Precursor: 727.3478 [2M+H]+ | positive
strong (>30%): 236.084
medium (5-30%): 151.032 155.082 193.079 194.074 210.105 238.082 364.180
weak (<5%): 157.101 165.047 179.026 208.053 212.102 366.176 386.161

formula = C19H26ClN3O2
precursor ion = C38H53Cl2N6O4+
fragments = 236.084 C13H15ClNO+; 210.105 C12H17ClN+; 194.074 C11H13ClN+; 193.079 C12H14Cl+; 151.032 C9H8Cl+
name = 4-(3-chlorophenyl)-4-methyl-N-[(1-methyl-5-oxopyrrolidin-3-yl)methyl]piperidine-1-carboxamide
smiles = C1CC(C)(c2cccc(Cl)c2)CCN1C(=O)NCC1CC(=O)N(C)C1
instrument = Bruker timsTOF Pro 2
collision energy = 60 eV
ccs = 257.8
